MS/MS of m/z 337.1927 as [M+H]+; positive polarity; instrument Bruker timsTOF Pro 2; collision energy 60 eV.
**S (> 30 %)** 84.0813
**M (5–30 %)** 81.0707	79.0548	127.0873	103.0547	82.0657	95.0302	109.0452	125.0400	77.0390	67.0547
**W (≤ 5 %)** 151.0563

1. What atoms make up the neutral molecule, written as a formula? C18H25FN2O3
2. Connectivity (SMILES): O=C(NC1CCC(O)CC1)N1CCCC1COc1ccc(F)cc1
